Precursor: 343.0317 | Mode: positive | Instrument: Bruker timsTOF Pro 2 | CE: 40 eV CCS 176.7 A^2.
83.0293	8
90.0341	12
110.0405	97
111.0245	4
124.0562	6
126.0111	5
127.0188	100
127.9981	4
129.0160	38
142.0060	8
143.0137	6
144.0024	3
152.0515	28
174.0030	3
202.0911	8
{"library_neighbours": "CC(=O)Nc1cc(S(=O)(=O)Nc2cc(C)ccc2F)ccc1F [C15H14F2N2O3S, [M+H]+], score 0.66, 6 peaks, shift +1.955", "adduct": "[M+H]+", "formula": "C14H12ClFN2O3S", "fragments": "152.0515 C8H7FNO+, 127.9981 C5H3FNS+, 124.0562 C7H7FN+, 110.0405 C6H5FN+, 90.0341 C6H4N+", "smiles": "CC(=O)Nc1cc(S(=O)(=O)Nc2cccc(Cl)c2)ccc1F"}
